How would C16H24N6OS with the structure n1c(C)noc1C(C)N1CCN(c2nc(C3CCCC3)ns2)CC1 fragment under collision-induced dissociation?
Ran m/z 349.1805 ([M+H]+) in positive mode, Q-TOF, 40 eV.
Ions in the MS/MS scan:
strong (>30%): 196.0907 265.1484 222.1063 96.0812 127.0328
medium (5-30%): 170.0750 70.0658 94.0659 101.0174 138.1028 111.0919 128.0534
CCS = 190.5
